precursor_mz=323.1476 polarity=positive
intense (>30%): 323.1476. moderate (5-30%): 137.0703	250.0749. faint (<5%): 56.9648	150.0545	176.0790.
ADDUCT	[M+Na]+
NEUTRAL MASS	300.1586
FORMULA	C16H20N4O2
SMILES	Cc1ccc(NC(=O)NCCCn2ncccc2=O)c(C)c1
INSTRUMENT	Orbitrap ID-X
COLLISION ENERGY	NCE 20/60 merged
